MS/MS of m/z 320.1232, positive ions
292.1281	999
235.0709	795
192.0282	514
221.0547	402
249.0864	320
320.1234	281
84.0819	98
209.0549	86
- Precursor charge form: [M+H]+
- Candidate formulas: C8H20ClF2N7S (+0.5 ppm), C16H18FN3OS (+1.4 ppm), C9H22ClN3O7 (+4.1 ppm), C10H20F3N3O3S (-5.7 ppm), C17H19FNO2P (+6.8 ppm); 49 CHNOPSFCl formulas within 10 ppm
- What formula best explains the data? C16H18FN3OS
- Give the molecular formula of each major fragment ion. 292.1281 C15H19FN3S+, 249.0864 C13H14FN2S+, 235.0709 C12H12FN2S+, 221.0547 C11H10FN2S+, 209.0549 C10H10FN2S+, 192.0282 C10H7FNS+, 84.0819 C5H10N+
- Top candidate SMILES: CC1C(=O)NCCCN1Cc1csc(-c2ccc(F)cc2)n1
- Substance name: 4-{[2-(4-fluorophenyl)-1,3-thiazol-4-yl]methyl}-3-methyl-1,4-diazepan-2-one
- Instrument: Bruker timsTOF Pro 2
- Which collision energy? 20 eV
- Collision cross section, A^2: 170.3
